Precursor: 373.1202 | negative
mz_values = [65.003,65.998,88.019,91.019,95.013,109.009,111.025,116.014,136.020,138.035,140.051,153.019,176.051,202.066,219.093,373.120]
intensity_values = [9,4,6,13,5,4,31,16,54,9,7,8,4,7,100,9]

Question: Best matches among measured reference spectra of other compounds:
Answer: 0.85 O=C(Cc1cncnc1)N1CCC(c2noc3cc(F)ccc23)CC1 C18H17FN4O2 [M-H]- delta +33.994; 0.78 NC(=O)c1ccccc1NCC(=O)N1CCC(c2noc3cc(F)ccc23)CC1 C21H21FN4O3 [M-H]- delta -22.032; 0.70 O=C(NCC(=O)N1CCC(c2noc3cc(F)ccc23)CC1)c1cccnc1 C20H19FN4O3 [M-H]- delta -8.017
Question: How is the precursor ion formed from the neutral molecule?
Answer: [M-H]-
Question: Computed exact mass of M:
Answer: 374.1278
Question: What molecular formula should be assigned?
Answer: C19H19FN2O5
Question: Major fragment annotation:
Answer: 116.014 C7H2NO-, 91.019 C6H3O-, 65.003 C4HO-
Question: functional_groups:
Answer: alcohol, tertiary amine, benzene ring, piperidine, aryl fluoride
Question: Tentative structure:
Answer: O=c1cc(CO)oc(CN2CCC(c3noc4cc(F)ccc34)CC2)c1O
Question: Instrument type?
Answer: Orbitrap ID-X, MSn scans merged into one pseudo-MS2
Question: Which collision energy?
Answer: merged NCE 20/30/40/60
